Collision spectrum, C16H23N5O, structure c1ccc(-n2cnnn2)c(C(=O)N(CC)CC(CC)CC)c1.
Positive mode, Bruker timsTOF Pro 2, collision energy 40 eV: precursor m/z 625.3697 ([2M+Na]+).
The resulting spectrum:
167.022: 1000
198.077: 21
269.162: 150
296.173: 418
324.180: 917
